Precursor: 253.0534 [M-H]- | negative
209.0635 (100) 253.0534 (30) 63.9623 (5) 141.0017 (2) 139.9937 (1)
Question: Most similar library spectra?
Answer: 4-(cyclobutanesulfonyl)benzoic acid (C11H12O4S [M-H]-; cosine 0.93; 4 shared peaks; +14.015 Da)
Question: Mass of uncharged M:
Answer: 254.0613
Question: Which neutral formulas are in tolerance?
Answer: C5H9ClF2N8 (0.0 ppm), C7H15ClN4O2S (+1.0 ppm), C12H14O4S (-2.4 ppm), C13H15FS2 (+3.0 ppm); 10 CHNOPSFCl formulas within 5 ppm
Question: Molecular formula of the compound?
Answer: C12H14O4S
Question: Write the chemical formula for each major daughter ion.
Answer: 209.0635 C11H13O2S-, 63.9623 O2S-
Question: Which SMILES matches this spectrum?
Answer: O=C(O)c1ccc(S(=O)(=O)C2CCCC2)cc1
Question: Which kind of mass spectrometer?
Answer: Orbitrap ID-X
Question: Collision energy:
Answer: NCE 20%
